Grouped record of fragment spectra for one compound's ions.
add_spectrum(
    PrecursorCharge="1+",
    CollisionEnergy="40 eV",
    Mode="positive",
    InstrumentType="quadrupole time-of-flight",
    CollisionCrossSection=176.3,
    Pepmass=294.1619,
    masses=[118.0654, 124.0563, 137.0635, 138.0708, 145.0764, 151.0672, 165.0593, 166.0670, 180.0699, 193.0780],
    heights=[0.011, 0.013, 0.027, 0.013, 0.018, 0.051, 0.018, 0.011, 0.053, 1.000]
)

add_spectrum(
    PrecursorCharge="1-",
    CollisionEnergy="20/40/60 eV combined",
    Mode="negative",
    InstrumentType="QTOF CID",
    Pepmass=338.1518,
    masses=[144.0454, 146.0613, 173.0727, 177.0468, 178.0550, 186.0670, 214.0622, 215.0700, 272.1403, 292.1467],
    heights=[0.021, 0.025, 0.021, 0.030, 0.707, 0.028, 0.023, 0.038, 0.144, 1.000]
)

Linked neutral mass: 293.1546 from 294.1619 as [M+H]+; 293.1536 from 338.1518 as [M+HCOO]-
{"formula": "C15H20FN3O2", "fragments": "from the [M+H]+ precursor, 193.0780 C10H10FN2O+; 180.0699 C9H9FN2O+; 151.0672 C8H8FN2+", "smiles": "CCC(C)NC(=O)CNc1cc2c(cc1F)NC(=O)CC2"}
